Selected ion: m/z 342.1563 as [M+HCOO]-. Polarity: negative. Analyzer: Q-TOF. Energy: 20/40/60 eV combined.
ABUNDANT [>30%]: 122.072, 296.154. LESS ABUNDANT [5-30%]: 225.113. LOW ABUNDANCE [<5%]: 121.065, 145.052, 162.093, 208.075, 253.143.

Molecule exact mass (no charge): 297.1590
Give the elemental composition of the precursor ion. C17H20N5O3-
Note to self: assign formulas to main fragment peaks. 296.154 C16H18N5O-, 225.113 C13H13N4-, 162.093 C10H12NO-, 122.072 C6H8N3-, 121.065 C8H9O-
m/z 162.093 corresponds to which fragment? C10H12NO-
Annotated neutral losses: CH2O2 (formic acid from the adduct) to 296.154
Top-ranked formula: C16H19N5O
What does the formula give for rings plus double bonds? 10
Structural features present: amide, tertiary amine, benzene ring
Compound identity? 2-{3-cyclopropyl-5H,6H,7H,8H-[1,2,4]triazolo[4,3-a]pyrazin-7-yl}-2-phenylacetamide
Structure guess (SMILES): NC(=O)C(c1ccccc1)N1CCn2c(nnc2C2CC2)C1
